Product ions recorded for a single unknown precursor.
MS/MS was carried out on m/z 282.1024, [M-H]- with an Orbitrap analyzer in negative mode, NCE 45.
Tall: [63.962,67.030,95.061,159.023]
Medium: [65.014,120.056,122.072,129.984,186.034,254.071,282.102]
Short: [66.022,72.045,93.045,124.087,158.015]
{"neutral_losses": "C2H4 (ethylene) to 254.071", "formula": "C11H17N5O2S", "smiles": "n1c(C)c(C)c(NS(=O)(=O)c2cnn(CC)c2)n1C"}
